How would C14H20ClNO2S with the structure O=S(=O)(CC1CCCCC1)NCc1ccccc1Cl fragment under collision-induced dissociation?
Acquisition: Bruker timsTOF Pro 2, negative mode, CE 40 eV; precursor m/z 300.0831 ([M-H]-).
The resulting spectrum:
[300.081,58]
[203.988,58]
[161.073,99]
[161.065,131]
[161.062,189]
[118.030,74]
[64.970,150]
[63.963,1000]
Collision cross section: 173.5
